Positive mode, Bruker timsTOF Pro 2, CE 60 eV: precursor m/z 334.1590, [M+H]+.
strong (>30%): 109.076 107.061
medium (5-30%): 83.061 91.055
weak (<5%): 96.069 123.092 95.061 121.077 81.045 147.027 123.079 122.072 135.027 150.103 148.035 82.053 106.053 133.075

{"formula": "C17H23N3O2S", "smiles": "CC(C)c1ccccc1S(=O)(=O)N1CCC(c2nccn2C)C1"}
